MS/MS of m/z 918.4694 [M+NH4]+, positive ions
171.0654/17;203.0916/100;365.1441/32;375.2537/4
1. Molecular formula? C44H68O19
2. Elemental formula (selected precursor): C44H72NO19+
3. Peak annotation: 365.1441 C15H25O10+, 203.0916 C9H15O5+, 171.0654 C8H11O4+
4. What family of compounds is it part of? Lipids and lipid-like molecules > Steroids and steroid derivatives > Steroid lactones
5. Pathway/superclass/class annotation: Terpenoids / Steroids / Cardenolides
6. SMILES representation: COC1CC(OC2CCC3(C)C(CCC4C3CCC3(C)C(C5=CC(=O)OC5)C(OC(C)=O)CC43O)C2)OC(C)C1OC1OC(COC2OC(CO)C(O)C(O)C2O)C(O)C(O)C1O
7. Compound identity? challenge-055
8. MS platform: Orbitrap ID-X
9. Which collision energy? NCE 15
